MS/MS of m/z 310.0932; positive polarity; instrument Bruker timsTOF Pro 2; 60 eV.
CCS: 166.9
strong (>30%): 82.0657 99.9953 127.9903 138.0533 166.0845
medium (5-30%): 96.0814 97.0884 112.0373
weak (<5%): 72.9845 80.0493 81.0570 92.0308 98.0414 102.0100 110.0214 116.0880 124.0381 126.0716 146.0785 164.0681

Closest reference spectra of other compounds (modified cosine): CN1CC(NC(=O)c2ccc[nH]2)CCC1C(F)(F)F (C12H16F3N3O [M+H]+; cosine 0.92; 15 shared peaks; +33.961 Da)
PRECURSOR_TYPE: [M+H]+
What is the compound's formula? C12H15ClF3N3O
Structure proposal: c1[nH]c(C(=O)NC2CCC(C(F)(F)F)N(C)C2)cc1Cl
